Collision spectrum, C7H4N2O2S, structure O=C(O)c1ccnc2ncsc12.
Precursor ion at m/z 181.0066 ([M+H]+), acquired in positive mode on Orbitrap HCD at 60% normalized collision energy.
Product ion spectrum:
MZ 181.007 intensity 21, MZ 153.011 intensity 28, MZ 137.017 intensity 100, MZ 136.009 intensity 10, MZ 135.001 intensity 12, MZ 110.006 intensity 84, MZ 82.995 intensity 79, MZ 79.041 intensity 10
MZ 78.034 intensity 20
